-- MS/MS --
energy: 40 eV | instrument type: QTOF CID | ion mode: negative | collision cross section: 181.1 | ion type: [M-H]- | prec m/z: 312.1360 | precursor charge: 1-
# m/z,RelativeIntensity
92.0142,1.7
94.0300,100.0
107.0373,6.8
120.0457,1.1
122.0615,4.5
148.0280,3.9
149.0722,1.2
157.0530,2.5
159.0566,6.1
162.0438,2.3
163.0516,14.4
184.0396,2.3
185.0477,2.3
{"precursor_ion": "C17H18N3O3-", "fragments": "163.0516 C8H7N2O2-; 159.0566 C9H7N2O-; 148.0280 C7H4N2O2-; 122.0615 C7H8NO-; 107.0373 C6H5NO-; 94.0300 C5H4NO-", "formula": "C17H19N3O3", "rdbe": "10", "groups": "amide; methoxy; aniline nitrogen; benzene ring; pyridine; piperazine", "smiles": "COc1cccc(N2CCN(C(=O)c3cccc(=O)[nH]3)CC2)c1"}
